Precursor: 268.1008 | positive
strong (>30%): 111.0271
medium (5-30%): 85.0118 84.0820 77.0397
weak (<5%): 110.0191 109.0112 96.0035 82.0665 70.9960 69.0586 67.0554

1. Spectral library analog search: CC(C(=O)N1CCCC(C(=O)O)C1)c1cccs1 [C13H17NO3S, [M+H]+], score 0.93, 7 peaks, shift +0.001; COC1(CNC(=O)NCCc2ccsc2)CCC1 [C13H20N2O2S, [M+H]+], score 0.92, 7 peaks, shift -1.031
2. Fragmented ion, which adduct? [M+H]+
3. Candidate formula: C13H17NO3S
4. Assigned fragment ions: 111.0271 C6H7S+, 85.0118 C4H5S+, 84.0820 C5H10N+, 82.0665 C5H8N+, 77.0397 C6H5+
5. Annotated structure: CC(C(=O)N1CCC(C)(C(=O)O)C1)c1cccs1
6. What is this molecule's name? 3-methyl-1-[2-(thiophen-2-yl)propanoyl]pyrrolidine-3-carboxylic acid
7. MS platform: Bruker timsTOF Pro 2
8. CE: 60 eV
9. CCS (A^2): 157.1
